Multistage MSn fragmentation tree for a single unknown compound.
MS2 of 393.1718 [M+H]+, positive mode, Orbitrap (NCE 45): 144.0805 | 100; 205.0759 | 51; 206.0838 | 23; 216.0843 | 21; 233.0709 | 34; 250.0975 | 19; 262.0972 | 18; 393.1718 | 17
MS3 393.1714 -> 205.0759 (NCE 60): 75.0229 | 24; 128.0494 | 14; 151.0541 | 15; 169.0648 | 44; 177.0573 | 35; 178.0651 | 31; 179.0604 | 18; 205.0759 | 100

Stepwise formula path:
C25H21N4O+ -(C11H12N2O)-> C14H9N2+
formula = C25H20N4O
class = Organoheterocyclic compounds > Quinolines and derivatives > Quinoline carboxamides
smiles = O=C(NCCc1c[nH]c2ccccc12)c1cc(-c2ccncc2)nc2ccccc12
